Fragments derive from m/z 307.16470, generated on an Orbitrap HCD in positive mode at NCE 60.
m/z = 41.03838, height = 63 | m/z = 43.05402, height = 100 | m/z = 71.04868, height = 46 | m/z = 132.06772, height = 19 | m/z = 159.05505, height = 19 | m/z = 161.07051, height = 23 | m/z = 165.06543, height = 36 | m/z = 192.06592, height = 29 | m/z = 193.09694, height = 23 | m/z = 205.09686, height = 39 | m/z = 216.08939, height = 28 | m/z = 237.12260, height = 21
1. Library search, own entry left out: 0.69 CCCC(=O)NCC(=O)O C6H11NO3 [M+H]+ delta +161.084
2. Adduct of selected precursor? [M+H]+
3. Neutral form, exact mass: 306.1580
4. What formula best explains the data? C16H22N2O4
5. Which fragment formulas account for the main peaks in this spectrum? 205.09686 C11H13N2O2+, 165.06543 C8H9N2O2+, 71.04868 C4H7O+, 43.05402 C3H7+, 41.03838 C3H5+
6. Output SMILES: CCCC(=O)Nc1cc(C(=O)OC)ccc1N1CCOCC1
7. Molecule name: methyl 3-(butyrylamino)-4-(4-morpholinyl)benzoate
